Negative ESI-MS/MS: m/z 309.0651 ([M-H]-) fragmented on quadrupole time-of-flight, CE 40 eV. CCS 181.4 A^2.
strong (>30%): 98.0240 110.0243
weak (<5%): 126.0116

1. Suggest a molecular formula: C14H15ClN2O4
2. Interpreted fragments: 126.0116 C6H5ClN-, 110.0243 C5H4NO2-, 98.0240 C4H4NO2-
3. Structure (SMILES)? O=C(O)CCNC(=O)C1CC(=O)N(c2ccc(Cl)cc2)C1
